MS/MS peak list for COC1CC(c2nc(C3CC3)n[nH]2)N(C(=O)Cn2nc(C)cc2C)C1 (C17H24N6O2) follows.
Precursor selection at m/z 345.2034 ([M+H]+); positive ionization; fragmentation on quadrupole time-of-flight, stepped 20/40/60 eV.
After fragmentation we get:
>30%: 109.0768 209.1405 345.2034
5-30%: 110.0731 136.0877 137.0724 160.0877 210.1309 249.1354
<5%: 82.0658 100.0768 177.1140
CCS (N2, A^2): 184.6
